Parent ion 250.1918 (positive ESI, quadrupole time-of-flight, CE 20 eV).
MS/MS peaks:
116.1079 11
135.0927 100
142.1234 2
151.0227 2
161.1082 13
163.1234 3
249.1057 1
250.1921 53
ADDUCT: [M+H]+
NEUTRAL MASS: 249.1841
FORMULA: C14H23N3O
SMILES: CCC(CO)N1CCN(c2cccc(C)n2)CC1
